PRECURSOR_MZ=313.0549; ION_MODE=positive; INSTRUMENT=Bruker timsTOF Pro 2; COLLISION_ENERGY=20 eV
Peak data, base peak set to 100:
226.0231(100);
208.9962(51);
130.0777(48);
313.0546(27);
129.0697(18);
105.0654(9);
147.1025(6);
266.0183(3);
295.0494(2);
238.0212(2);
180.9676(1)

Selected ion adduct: [M+H]+. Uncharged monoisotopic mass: 312.0473. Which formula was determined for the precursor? C13H18BrN2O2+. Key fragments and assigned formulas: 226.0231 C10H13BrN+; 208.9962 C10H10Br+; 130.0777 C10H10+; 129.0697 C10H9+; 105.0654 C3H9N2O2+. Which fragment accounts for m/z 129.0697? C10H9+. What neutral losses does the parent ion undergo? C3H5NO2 (a serine residue) to 226.0231. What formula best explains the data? C13H17BrN2O2. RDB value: 6. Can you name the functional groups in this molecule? amide; alcohol; primary amine; benzene ring; aryl bromide. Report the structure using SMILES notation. NC(CO)C(=O)NCC1(c2ccccc2Br)CC1. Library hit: (2R)-2-amino-N-{[1-(2-bromophenyl)cyclopropyl]methyl}-3-hydroxypropanamide.
